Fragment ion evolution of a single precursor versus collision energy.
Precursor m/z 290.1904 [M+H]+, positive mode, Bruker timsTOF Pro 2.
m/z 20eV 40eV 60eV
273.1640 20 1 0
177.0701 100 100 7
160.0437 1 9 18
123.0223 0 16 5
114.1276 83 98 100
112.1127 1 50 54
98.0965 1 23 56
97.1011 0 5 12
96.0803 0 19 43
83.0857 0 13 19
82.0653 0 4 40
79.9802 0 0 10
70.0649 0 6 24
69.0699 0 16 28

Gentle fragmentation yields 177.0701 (C6H13N2O2S+) as the main ion, while stronger fragmentation makes 114.1276 (C7H16N+) the main ion.
fragments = 273.1640 C13H25N2O2S+; 177.0701 C6H13N2O2S+; 160.0437 C6H10NO2S+; 123.0223 C2H7N2O2S+; 114.1276 C7H16N+; 112.1127 C7H14N+; 98.0965 C6H12N+; 97.1011 C7H13+
formula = C13H27N3O2S
smiles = CC1CC(C)CN(S(=O)(=O)N2CCC(N)CC2C)C1
